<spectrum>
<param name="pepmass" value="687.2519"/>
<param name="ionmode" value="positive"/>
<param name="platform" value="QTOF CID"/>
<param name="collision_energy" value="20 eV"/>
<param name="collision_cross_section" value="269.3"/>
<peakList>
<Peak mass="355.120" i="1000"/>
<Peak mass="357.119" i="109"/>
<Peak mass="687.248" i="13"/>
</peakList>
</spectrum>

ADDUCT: [2M+Na]+
FORMULA: C16H20N4O2S
PRECURSOR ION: C32H40N8NaO4S2+
